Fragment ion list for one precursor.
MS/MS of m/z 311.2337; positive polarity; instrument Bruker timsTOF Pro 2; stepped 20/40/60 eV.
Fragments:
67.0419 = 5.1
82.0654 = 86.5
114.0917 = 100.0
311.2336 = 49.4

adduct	[M+H]+
formula	C17H30N2O3
smiles	COC1CC(C(=O)N2CCC(OC3CCCC3)CC2)N(C)C1
